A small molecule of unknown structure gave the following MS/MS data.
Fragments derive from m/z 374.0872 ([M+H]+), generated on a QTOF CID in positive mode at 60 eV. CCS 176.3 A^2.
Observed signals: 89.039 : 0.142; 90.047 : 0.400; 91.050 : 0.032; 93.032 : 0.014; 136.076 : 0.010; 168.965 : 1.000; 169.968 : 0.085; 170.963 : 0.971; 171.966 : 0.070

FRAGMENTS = 168.965 C7H6Br+; 90.047 C7H6+; 89.039 C7H5+
FORMULA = C18H20BrN3O
SMILES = O=C(C1CC=CC1)N(CCn1ccnc1)Cc1ccccc1Br
